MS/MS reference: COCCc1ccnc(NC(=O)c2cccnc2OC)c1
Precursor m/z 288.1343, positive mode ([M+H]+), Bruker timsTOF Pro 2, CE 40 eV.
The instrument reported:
Dominant | 136.0402
Intermediate | 78.0348, 80.0504, 104.0501, 108.0450, 106.0295
Minor | 136.0765, 77.0395
